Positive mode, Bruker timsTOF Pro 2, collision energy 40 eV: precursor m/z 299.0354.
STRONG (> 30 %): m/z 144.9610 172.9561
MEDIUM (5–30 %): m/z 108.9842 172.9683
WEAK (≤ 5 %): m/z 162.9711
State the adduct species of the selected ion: [M+H]+. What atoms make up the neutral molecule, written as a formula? C13H12Cl2N2O2. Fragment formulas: 172.9561 C7H3Cl2O+; 144.9610 C6H3Cl2+; 108.9842 C6H2Cl+. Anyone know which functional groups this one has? amide, benzene ring, aryl chloride. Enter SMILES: Cc1noc(C)c1N(C)C(=O)c1cc(Cl)ccc1Cl.
